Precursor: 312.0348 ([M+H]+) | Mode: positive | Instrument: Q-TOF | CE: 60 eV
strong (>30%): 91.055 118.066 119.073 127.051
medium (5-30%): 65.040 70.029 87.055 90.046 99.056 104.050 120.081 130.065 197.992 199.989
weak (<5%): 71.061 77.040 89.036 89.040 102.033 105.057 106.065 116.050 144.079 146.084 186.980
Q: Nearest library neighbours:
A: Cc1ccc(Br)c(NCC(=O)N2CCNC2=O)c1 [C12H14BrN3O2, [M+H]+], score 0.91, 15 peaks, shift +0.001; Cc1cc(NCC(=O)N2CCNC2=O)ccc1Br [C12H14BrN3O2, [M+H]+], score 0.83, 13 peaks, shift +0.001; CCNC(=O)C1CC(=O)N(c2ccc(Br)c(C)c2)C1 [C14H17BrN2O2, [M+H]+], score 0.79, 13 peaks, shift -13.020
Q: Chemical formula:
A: C12H14BrN3O2
Q: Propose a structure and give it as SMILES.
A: Brc1cc(C)ccc1NCC(=O)N1CCNC1=O
Q: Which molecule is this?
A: 1-{2-[(2-bromo-4-methylphenyl)amino]acetyl}imidazolidin-2-one
